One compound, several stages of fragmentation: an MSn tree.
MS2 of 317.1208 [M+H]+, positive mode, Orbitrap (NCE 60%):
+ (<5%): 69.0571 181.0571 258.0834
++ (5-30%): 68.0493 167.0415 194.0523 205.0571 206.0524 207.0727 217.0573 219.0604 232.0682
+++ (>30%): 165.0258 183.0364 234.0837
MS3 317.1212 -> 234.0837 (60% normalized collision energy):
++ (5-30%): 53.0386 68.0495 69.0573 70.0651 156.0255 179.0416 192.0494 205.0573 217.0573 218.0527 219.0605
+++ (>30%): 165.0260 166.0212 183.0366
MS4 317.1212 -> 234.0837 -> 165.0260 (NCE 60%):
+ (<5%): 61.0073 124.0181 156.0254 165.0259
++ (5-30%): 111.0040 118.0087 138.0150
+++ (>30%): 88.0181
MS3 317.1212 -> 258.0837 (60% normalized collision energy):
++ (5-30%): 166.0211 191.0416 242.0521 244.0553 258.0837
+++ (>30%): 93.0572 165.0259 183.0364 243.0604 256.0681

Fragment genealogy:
C16H15F2N4O+ -(C4H5NO)-> C12H10F2N3+ -(C4H7N)-> C8H3F2N2+
- Best-fit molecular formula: C16H14F2N4O
- Putative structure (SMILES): Cc1cc(C2CCCN2c2cnc3cc(F)c(F)cc3n2)no1
